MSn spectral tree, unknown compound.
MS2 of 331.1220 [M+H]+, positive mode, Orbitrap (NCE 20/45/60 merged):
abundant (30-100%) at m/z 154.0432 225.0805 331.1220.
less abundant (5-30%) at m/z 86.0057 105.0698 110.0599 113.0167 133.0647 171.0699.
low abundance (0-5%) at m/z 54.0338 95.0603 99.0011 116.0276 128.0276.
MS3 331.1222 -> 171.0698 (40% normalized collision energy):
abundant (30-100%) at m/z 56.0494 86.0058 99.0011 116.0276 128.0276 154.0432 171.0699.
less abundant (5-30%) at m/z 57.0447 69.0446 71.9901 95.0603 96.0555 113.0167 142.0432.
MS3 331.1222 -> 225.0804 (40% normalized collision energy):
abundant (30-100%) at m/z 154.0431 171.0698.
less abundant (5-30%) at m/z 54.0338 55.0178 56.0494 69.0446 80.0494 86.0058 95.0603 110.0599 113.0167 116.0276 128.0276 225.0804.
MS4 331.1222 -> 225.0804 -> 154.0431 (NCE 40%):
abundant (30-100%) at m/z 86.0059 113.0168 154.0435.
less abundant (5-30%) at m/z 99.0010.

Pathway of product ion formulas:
C16H19N4O2S+ -(C10H8O2)-> C6H11N4S+
C16H19N4O2S+ -(C7H6O)-> C9H13N4OS+ -(C3H5NO)-> C6H8N3S+
1. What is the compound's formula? C16H18N4O2S
2. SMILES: Cc1nnc(N2CC(NC(=O)C3CCc4ccccc4O3)C2)s1
